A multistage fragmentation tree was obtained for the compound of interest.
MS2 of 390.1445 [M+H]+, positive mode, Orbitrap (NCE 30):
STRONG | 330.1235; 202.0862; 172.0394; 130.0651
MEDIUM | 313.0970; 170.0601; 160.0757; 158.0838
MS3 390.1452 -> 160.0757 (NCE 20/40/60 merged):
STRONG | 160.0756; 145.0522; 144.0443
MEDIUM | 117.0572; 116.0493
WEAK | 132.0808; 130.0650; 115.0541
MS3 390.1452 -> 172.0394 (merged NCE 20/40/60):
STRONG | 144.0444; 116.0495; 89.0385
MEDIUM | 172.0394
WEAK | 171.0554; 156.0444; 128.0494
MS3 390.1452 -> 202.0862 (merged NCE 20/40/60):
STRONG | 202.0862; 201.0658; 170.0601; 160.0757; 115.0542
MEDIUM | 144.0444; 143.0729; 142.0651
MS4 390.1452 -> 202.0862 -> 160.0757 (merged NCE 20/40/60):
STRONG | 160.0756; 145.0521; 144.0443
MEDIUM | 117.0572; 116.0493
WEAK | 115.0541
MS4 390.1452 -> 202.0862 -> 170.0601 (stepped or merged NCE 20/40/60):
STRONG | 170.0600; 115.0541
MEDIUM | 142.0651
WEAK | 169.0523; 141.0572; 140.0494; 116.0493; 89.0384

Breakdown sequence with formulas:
C22H20N3O4+ -(C12H10N2O3)-> C10H10NO+
C22H20N3O4+ -(C12H14N2O2)-> C10H6NO2+
C22H20N3O4+ -(C10H8N2O2)-> C12H12NO2+ -(C2H2O)-> C10H10NO+
C22H20N3O4+ -(C10H8N2O2)-> C12H12NO2+ -(CH4O)-> C11H8NO+
{"formula": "C22H19N3O4", "smiles": "COC(=O)C(Cc1c[nH]c2ccccc12)NC(=O)c1cc(=O)[nH]c2ccccc12"}
